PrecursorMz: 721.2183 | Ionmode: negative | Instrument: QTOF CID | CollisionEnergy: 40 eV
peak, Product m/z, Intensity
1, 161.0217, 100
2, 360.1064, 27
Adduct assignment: [2M-H]-
MONOISOTOPIC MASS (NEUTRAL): 361.1137
Candidate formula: C16H18F3NO5
Parent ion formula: C32H35F6N2O10-
Main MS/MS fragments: 360.1064 C16H17F3NO5-
Count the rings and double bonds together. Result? 7
